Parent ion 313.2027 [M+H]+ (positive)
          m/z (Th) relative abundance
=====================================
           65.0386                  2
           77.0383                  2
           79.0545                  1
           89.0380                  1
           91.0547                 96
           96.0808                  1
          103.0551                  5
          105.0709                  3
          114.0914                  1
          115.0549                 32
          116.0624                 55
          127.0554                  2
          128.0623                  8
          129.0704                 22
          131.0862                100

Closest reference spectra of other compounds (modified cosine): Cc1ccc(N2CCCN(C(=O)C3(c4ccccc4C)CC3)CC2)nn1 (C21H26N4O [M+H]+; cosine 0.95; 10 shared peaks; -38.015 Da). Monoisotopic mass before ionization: 312.1950. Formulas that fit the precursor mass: C18H24N4O (+1.3 ppm), C15H25FN4O2 (-2.3 ppm), C13H30FN2O3P (-7.6 ppm), C18H29FOS (+10.0 ppm); 21 CHNOPSFCl formulas within 10 ppm. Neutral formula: C18H24N4O. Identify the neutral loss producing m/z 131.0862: C8H14N4O. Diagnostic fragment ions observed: 91.0547 = benzyl/tropylium. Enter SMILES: OC1(Cn2ccnn2)CCCN(Cc2ccc3c(c2)CCC3)C1. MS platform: Bruker timsTOF Pro 2. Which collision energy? 60 eV. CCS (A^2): 173.5.
